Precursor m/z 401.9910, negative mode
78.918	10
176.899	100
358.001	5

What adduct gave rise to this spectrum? [M-H]-. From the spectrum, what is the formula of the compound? C17H14BrN3O2S. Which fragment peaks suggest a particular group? 78.918 = bromide. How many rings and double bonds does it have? 12. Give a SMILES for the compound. O=C(O)CSc1nnc(Br)n1-c1ccc(C2CC2)c2ccccc12. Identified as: Lesinurad. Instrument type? Orbitrap ID-X. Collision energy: NCE 20%.
